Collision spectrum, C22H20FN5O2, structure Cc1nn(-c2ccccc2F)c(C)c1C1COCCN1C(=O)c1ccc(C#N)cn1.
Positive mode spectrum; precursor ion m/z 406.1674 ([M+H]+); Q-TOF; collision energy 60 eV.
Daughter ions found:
m/z	Rel. Int.
76.0185	4
85.0528	4
103.0295	100
121.0404	5
130.0404	25
131.0247	9
136.0562	16
148.0568	4
162.0719	7
191.0991	4
203.0987	7
233.1093	8
